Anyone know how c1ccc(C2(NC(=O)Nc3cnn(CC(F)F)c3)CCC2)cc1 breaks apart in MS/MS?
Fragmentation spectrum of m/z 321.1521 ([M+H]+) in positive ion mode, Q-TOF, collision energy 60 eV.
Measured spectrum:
72.0243(2%)|77.0385(12%) C6H5+|81.0447(3%) C4H5N2+|84.0243(3%)|
91.0545(100%) C7H7+|92.0311(10%)|94.0463(3%)|99.0361(4%)|
101.0515(3%)|103.0547(70%) C8H7+|111.0356(7%) C5H4FN2+|115.0550(10%)|
116.0623(15%)|121.0573(2%)|128.0622(3%) C5H7FN3+|129.0699(10%) C10H9+|
131.0859(12%) C10H11+|146.0529(3%) C5H6F2N3+|154.0413(4%) C6H5FN3O+|174.0478(12%) C6H6F2N3O+
Ion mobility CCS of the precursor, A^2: 171.8
